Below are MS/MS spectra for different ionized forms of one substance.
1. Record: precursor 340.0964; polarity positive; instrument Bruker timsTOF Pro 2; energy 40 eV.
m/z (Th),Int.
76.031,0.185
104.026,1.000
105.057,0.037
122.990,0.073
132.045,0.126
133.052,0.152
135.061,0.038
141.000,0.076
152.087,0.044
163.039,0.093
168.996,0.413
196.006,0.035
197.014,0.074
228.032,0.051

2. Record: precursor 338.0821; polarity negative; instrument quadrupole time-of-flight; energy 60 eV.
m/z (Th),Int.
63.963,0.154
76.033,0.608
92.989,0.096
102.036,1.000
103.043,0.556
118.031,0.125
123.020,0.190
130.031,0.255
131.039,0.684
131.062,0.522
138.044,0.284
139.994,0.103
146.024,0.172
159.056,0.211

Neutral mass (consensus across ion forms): 339.0891 from 340.0964 as [M+H]+; 339.0894 from 338.0821 as [M-H]-
{"formula": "C14H17N3O5S", "fragments": "from the [M-H]- precursor, 138.044 C6H6N2O2-; 123.020 C5H3N2O2-; 103.043 C7H5N-; 102.036 C7H4N-; 76.033 C6H4-", "smiles": "CON(C)S(=O)(=O)c1cccc(C(=O)Nc2c(C)noc2C)c1"}
